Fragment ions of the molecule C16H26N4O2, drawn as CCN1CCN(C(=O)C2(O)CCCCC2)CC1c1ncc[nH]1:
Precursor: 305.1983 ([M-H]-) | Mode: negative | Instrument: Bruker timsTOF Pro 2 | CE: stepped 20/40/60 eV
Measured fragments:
80.0385 : 3; 93.0458 : 5; 106.0416 : 2; 107.0493 : 9; 122.0729 : 3;
151.0982 : 4; 179.1304 : 100; 207.1255 : 16; 305.1986 : 48
